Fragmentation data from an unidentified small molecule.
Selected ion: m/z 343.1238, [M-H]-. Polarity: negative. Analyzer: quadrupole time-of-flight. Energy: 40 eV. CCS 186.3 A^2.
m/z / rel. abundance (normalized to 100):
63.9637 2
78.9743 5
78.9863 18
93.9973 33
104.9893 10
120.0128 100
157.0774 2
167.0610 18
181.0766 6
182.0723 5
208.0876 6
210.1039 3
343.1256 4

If [M-H]- is correct, the neutral compound is 343.1238 + 1.0073 = 344.1311 Da.
Elemental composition C17H20N4O2S (+1.1 ppm, RDBE 10), picked from 71 formulas within 10 ppm.
The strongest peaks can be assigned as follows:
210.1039 C13H12N3-, loss of C4H7NO2S
208.0876 C13H10N3-, loss of C4H9NO2S
182.0723 C11H8N3-, loss of C6H11NO2S
120.0128 C3H6NO2S-, loss of C14H13N3
93.9973 CH4NO2S-, loss of C16H15N3
78.9863 CH3O2S-, loss of C16H16N4
78.9743 HNO2S-, loss of C17H18N3
Bond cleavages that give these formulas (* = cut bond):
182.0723 *N(*)c1c(C#N)cnc2c(C)cccc12
93.9973 *NS(C)(=O)=O
78.9863 *S(C)(=O)=O
78.9743 *NS(*)(=O)=O
Note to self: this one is Cc1cccc2c(N3CCC(NS(C)(=O)=O)CC3)c(C#N)cnc12, C17H20N4O2S.
